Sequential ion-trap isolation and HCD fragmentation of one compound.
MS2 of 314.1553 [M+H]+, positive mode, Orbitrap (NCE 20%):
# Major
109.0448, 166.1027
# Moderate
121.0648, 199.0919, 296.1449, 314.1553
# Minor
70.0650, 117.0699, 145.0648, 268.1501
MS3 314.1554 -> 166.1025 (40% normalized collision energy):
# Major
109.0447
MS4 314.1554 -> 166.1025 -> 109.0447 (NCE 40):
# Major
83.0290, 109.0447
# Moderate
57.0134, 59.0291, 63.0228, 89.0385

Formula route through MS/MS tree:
C19H21FNO2+ -(C9H8O2)-> C10H13FN+ -(C3H7N)-> C7H6F+
- Proposed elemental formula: C19H20FNO2
- Write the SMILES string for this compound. O=C(C(CO)c1ccccc1)N(Cc1ccccc1F)C1CC1
